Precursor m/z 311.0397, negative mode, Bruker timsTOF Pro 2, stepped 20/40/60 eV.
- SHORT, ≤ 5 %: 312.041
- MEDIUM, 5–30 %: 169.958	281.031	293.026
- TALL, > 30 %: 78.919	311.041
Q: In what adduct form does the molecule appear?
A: [M-H]-
Q: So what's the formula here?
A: C13H17BrN2O2
Q: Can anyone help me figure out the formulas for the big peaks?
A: 281.031 C12H14BrN2O-, 78.919 Br-
Q: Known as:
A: N-{2-[(3-bromophenyl)amino]ethyl}oxolane-3-carboxamide
Q: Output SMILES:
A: O=C(NCCNc1cccc(Br)c1)C1CCOC1
